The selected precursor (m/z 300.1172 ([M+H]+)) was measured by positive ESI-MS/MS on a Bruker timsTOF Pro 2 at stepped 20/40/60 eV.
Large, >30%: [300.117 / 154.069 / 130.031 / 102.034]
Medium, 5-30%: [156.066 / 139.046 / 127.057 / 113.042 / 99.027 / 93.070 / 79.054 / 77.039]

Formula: C16H17N3OS
Smiles: CC(C)(C)c1csc(CNC(=O)c2ccc(C#N)cc2)n1
